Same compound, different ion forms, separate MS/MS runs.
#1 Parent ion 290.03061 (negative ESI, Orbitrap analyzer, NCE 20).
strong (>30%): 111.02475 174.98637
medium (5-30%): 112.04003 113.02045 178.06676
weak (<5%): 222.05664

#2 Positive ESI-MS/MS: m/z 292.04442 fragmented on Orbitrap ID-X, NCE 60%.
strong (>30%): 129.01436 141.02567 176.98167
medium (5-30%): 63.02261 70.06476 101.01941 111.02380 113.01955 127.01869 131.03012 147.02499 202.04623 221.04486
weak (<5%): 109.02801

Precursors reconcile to 291.0379 from 290.03061 as [M-H]-; 291.0371 from 292.04442 as [M+H]+.
1. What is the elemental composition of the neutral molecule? C11H11F2NO4S
2. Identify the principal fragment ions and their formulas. from the [M+H]+ precursor, 176.98167 C6H3F2O2S+, 113.01955 C6H3F2+, 70.06476 C4H8N+, 63.02261 C5H3+
3. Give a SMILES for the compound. O=C(O)C1CCCN1S(=O)(=O)c1c(F)cccc1F
